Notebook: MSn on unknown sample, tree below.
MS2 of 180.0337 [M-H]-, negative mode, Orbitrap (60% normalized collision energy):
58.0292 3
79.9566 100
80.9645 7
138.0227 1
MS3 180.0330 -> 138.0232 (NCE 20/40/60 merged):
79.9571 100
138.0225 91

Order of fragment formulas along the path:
C5H10NO4S- -(C2H2O)-> C3H8NO3S-
What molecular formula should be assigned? C5H11NO4S. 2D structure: CC(=O)NCCCS(=O)(=O)O. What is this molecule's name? Acamprosate.
